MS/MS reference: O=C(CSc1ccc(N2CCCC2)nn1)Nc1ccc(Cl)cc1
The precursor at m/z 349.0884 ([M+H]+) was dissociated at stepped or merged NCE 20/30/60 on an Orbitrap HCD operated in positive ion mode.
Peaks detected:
Peak m/z	RA	Ion
349.0885	0.09	C16H18ClN4OS+
222.0696	1.00	C10H12N3OS+
194.0745	0.28	C9H12N3S+
166.0683	0.22
152.0525	0.09
124.0212	0.18
97.0103	0.09
70.0648	0.09	C4H8N+
